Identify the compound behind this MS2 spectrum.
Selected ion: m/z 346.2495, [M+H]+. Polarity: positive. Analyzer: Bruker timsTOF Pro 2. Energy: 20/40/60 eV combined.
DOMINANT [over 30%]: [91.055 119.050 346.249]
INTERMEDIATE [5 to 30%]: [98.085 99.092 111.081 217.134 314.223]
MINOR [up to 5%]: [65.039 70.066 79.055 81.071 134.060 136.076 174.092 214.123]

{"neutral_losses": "CH4O (methanol) to 314.223", "formula": "C20H31N3O2", "smiles": "COC1CCCCC1NC(=O)c1cccc(CN2CCN(C)CC2)c1", "name": "N-(2-methoxycyclohexyl)-3-[(4-methylpiperazin-1-yl)methyl]benzamide"}
